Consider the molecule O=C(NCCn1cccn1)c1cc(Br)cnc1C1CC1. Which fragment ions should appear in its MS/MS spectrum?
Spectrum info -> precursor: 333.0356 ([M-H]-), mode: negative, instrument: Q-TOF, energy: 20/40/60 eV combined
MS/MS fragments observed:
strong (>30%): 78.9184 [Br-] 333.0351
medium (5-30%): 132.0180 195.9736 [C8H7BrN-]
Collision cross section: 180.4
